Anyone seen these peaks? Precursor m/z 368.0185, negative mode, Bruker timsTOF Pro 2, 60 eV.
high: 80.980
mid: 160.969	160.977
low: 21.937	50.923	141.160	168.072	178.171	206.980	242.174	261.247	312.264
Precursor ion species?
[M-H]-
Formula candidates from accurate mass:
C16H16ClNO3S2 (-0.6 ppm), C10H11F3N5O3PS (-3.9 ppm), C11H12N7O2PS2 (+7.1 ppm), C12H11F3NO7P (+8.8 ppm); 152 CHNOPSFCl formulas within 10 ppm
Determine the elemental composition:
C16H16ClNO3S2
Q: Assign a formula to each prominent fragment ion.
80.980 C4HS-
SMILES:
CS(=O)(=O)c1ccc(C(=O)NC2CC(c3cccc(Cl)c3)C2)s1
